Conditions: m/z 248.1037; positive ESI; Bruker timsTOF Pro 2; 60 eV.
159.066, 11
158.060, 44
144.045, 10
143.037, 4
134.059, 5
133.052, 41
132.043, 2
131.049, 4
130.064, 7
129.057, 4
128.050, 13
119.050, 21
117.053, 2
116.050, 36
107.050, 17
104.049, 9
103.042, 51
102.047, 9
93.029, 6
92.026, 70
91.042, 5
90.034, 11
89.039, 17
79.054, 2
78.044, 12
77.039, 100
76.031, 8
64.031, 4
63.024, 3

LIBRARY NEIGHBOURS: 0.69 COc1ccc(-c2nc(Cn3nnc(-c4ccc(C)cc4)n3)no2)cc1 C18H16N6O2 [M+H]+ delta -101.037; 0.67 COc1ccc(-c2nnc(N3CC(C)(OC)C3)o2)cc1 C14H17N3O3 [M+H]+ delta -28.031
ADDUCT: [M+H]+
CANDIDATE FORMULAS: C7H16F3N3OS (-0.8 ppm), C12H13N3O3 (+3.0 ppm), C10H18NO4P (-3.7 ppm), C6H15F2N3O5 (-6.3 ppm), C12H13F4N (-8.0 ppm); 13 CHNOPSFCl formulas within 10 ppm
FORMULA: C12H13N3O3
SMILES: CNC(=O)Cc1noc(-c2cccc(OC)c2)n1
NAME: 2-[5-(3-methoxyphenyl)-1,2,4-oxadiazol-3-yl]-N-methylacetamide
